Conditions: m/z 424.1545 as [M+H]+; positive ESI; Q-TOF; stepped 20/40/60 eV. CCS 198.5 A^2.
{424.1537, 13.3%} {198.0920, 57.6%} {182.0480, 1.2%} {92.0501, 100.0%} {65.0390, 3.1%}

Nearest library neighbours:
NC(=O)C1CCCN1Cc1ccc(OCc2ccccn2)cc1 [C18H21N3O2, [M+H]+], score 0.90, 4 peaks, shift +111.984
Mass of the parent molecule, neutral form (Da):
423.1462
Elemental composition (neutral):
C22H22ClN5O2
Calc. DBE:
14
Resolved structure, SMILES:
O=C(NCc1ccc(OCc2cccnc2)cc1)c1nc(N2CCCC2)ncc1Cl
